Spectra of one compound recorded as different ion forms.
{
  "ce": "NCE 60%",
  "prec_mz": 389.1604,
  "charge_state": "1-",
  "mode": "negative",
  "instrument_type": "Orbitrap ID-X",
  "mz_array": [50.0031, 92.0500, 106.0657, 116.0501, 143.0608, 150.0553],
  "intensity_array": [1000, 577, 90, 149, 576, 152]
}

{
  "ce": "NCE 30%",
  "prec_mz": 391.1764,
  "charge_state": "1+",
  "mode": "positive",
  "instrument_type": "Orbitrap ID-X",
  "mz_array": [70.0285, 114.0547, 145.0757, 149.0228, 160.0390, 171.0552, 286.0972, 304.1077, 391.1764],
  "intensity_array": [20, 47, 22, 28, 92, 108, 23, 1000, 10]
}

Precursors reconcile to 390.1677 from 389.1604 as [M-H]-, 390.1691 from 391.1764 as [M+H]+.
formula	C22H22N4O3
fragments	from the [M+H]+ precursor, 304.1077 C18H14N3O2+; 171.0552 C10H7N2O+; 160.0390 C9H6NO2+; 114.0547 C5H8NO2+
smiles	Cc1c(NC(=O)c2cnn(-c3ccccc3)c2)cccc1C(=O)N1CCOCC1
